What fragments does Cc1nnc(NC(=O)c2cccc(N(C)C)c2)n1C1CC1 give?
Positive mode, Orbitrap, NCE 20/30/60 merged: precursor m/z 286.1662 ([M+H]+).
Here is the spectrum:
Abundant (above 30% of base peak): 286.1664; 148.0754; 120.0805
Less abundant (5-30%): 138.0911; 105.0570; 91.0539; 79.0539; 42.0337
Low abundance (below 5%): 165.0769; 103.0540; 95.0489; 93.0696
